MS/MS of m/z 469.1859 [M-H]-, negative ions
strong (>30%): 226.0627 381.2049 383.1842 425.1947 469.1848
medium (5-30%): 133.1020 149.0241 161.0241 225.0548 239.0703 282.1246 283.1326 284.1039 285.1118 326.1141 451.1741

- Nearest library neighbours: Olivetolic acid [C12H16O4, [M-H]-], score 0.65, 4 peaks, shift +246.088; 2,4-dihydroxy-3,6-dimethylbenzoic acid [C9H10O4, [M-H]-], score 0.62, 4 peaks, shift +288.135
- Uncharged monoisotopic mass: 470.1941
- Anyone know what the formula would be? C26H30O8
- For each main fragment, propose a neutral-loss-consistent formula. 425.1947 C25H29O6-; 383.1842 C23H27O5-; 381.2049 C24H29O4-
- Annotated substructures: carboxylic acid; lactone; ketone; phenol; benzene ring
- Proposed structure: c1(O)cc(CC(=O)CCCCC)c2c(c1)Oc1c(cc(O)c(C(=O)O)c1CCCCC)OC2=O
- What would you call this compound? Physodic acid
- Which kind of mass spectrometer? Orbitrap ID-X
- Energy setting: NCE 20/30/60 merged
